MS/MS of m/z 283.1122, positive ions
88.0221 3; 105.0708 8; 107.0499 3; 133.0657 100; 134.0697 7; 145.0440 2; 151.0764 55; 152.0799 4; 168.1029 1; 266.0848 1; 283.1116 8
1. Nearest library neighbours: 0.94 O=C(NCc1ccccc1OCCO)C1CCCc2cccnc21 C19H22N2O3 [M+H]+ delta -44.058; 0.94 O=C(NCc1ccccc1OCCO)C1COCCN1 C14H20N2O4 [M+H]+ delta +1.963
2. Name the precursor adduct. [M+H]+
3. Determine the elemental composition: C13H18N2O3S
4. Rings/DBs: 6
5. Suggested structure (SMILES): O=C(NCc1ccccc1OCCO)C1CSCN1
6. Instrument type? Bruker timsTOF Pro 2
7. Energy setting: 20 eV
8. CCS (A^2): 162.7
